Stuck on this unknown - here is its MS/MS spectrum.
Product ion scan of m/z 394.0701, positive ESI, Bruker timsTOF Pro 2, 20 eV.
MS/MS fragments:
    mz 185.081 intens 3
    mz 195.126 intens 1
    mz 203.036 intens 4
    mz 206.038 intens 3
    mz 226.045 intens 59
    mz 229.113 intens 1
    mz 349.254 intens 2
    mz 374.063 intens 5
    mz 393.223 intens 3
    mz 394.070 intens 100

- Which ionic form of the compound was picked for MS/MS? [M+Na]+
- Neutral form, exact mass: 371.0803
- Parent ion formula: C17H16F3NNaO3S+
- Assign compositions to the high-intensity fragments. 374.063 C17H15F2NNaO3S+, 226.045 C9H8F3NNaO+
- What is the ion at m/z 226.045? C9H8F3NNaO+
- Neutral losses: FH (hydrogen fluoride) to 374.063
- Formula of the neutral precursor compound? C17H16F3NO3S
- How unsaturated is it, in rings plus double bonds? 9
- Functional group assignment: sulfonamide; benzene ring; aryl fluoride
- Tentative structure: C1(c2ccccc2)CCN(Cc2cc(F)ccc2OC(F)F)S1(=O)=O
- Chemical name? 2-{[2-(difluoromethoxy)-5-fluorophenyl]methyl}-5-phenyl-1lambda6,2-thiazolidine-1,1-dione
